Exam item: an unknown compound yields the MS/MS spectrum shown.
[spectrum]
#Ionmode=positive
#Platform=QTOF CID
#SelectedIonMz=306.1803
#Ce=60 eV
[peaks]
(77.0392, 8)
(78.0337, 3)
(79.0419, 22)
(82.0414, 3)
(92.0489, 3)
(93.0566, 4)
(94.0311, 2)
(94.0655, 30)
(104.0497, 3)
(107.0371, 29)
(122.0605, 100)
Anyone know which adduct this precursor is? [M+H]+. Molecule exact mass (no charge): 305.1739. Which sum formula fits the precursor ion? C16H24N3O3+. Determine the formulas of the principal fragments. 122.0605 C7H8NO+, 107.0371 C6H5NO+, 94.0655 C6H8N+. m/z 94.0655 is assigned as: C6H8N+. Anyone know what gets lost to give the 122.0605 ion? C9H16N2O2. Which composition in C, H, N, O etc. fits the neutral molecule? C16H23N3O3. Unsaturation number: 7. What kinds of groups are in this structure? amide; lactam. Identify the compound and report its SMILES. CCc1[nH]ccc1C(=O)NC1CCC(=O)NC1C1CCCO1.
